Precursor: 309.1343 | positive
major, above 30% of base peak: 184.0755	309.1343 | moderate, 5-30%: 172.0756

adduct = [M+H]+
neutral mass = 308.1273
candidate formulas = C17H16N4O2 (-1.0 ppm), C14H20ClF3N2 (+1.0 ppm), C10H16N10S (-3.2 ppm); 20 CHNOPSFCl formulas within 5 ppm
formula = C17H16N4O2
fragments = 184.0755 C12H10NO+; 172.0756 C11H10NO+
name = 1-METHYL-N-[(2-PHENOXYPYRIDIN-3-YL)METHYL]-1H-PYRAZOLE-5-CARBOXAMIDE
smiles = Cn1nccc1C(=O)NCc1cccnc1Oc1ccccc1
instrument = Orbitrap ID-X
collision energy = NCE 20
